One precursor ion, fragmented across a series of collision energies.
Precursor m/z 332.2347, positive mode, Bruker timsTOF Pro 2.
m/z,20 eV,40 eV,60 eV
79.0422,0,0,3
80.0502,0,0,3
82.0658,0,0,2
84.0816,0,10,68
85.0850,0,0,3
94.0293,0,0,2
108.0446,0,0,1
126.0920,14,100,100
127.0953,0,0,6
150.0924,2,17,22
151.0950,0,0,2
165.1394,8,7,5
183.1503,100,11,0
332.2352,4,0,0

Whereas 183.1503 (C10H19N2O+) is the most intense fragment under gentle conditions, 126.0920 (C7H12NO+) prevails under harsh ones.
{"adduct": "[M+H]+", "formula": "C19H29N3O2", "smiles": "[nH]1cc(CC(C)C)cc1C(=O)N1CCCC1CN(C(C)=O)C1CC1", "name": "N-cyclopropyl-N-({1-[4-(2-methylpropyl)-1H-pyrrole-2-carbonyl]pyrrolidin-2-yl}methyl)acetamide"}
